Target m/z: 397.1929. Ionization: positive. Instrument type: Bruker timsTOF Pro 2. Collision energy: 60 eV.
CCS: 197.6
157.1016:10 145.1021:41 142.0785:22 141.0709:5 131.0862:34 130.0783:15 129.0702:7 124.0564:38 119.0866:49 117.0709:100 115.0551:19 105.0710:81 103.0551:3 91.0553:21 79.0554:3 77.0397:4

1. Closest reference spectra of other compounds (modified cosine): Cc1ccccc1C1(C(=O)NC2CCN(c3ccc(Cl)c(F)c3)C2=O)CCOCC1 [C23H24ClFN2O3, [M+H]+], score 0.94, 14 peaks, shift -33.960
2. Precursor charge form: [M+H]+
3. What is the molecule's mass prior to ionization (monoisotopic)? 396.1849
4. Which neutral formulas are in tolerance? C17H31Cl2FN4O (-0.7 ppm), C23H25FN2O3 (+1.8 ppm), C21H30FO4P (-2.4 ppm); 90 CHNOPSFCl formulas within 10 ppm
5. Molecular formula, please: C23H25FN2O3
6. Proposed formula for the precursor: C23H26FN2O3+
7. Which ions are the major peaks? 157.1016 C12H13+; 129.0702 C10H9+; 124.0564 C7H7FN+
8. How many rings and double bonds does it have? 12
9. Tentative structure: Cc1ccc(C2(C(=O)NC3CCN(c4ccccc4F)C3=O)CCOCC2)cc1
